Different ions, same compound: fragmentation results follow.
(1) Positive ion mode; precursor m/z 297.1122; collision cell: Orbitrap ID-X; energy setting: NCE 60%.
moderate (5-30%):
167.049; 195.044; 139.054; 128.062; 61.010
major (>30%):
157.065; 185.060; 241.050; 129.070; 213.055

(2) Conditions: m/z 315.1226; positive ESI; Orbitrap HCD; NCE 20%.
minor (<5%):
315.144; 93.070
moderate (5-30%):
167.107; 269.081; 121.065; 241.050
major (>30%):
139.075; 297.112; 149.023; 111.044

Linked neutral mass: 314.1155 from 297.1122 as [M+H-H2O]+, 314.1153 from 315.1226 as [M+H]+
Question: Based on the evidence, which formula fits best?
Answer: C18H18O5
Question: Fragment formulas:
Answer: from the [M+H-H2O]+ precursor, 241.050 C14H9O4+; 213.055 C13H9O3+; 195.044 C13H7O2+; 157.065 C11H9O+; 129.070 C10H9+
Question: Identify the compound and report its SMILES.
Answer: CCOc1ccc(C(=O)c2ccccc2C(=O)O)cc1OCC
